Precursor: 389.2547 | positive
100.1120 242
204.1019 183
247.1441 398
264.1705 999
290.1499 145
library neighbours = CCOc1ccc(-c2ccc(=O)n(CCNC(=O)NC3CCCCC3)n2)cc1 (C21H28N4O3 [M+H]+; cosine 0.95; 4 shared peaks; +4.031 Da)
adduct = [M+H]+
formula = C21H32N4O3
smiles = CC(C)(C)C(=O)Nc1ccc(C(=O)NCCNC(=O)NC2CCCCC2)cc1
instrument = Orbitrap ID-X
collision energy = NCE 20%
